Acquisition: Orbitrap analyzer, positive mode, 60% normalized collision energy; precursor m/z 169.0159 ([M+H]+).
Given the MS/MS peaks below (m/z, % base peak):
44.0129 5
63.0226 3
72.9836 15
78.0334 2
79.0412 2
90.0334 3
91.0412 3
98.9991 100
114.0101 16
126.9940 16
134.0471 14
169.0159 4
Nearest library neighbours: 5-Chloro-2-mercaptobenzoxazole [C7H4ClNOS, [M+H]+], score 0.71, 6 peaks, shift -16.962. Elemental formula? C7H5ClN2O. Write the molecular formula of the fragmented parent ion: C7H6ClN2O+. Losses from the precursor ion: Cl (a chlorine radical) to 134.0471. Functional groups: benzene ring, aryl chloride. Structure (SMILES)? Nc1nc2cc(Cl)ccc2o1. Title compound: Zoxazolamine.
